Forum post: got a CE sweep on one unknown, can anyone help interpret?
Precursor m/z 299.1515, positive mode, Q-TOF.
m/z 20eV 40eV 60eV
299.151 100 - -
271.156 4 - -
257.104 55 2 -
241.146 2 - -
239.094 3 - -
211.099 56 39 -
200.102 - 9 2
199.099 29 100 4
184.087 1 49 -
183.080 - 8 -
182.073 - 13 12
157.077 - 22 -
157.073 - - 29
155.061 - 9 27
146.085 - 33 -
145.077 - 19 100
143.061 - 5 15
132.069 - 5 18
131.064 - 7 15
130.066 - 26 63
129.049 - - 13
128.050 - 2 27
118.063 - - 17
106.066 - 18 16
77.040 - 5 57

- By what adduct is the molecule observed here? [M+H]+
- Fragmentation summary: 257.104 C13H13N4O2+; 211.099 C12H11N4+; 199.099 C11H11N4+; 184.087 C11H10N3+; 182.073 C11H8N3+; 157.077 C10H9N2+; 155.061 C10H7N2+; 77.040 C6H5+
- Determine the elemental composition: C16H18N4O2
- Structure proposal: CC(C)OCC(=O)Nc1c(C)c(C#N)nn1-c1ccccc1
- Proper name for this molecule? N-(3-cyano-4-methyl-1-phenyl-1H-pyrazol-5-yl)-2-(propan-2-yloxy)acetamide
